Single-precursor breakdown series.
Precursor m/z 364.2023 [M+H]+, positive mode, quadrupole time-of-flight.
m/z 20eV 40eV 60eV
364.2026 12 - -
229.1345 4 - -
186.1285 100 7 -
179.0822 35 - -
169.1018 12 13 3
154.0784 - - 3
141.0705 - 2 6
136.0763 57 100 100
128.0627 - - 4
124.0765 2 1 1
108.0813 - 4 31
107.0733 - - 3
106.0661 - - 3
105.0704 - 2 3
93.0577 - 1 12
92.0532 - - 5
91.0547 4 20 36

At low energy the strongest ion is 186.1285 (C13H16N+), but at high energy 136.0763 (C8H10NO+) outgrows it.
formula	C22H25N3O2
smiles	Cc1cc(C)c(CNC(=O)N2C3C=C(c4ccccc4)CC2CC3)c(=O)[nH]1
